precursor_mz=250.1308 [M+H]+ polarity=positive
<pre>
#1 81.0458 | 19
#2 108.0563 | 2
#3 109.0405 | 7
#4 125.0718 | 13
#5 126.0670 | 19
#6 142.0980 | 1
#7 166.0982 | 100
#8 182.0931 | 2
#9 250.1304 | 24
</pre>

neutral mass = 249.1226
formula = C11H15N5O2
fragments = 166.0982 C8H12N3O+; 126.0670 C5H8N3O+; 125.0718 C6H9N2O+; 109.0405 C5H5N2O+; 81.0458 C4H5N2+
smiles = Cc1noc(C(C)(C)NC(=O)Cn2cccn2)n1
instrument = Bruker timsTOF Pro 2
collision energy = 20 eV
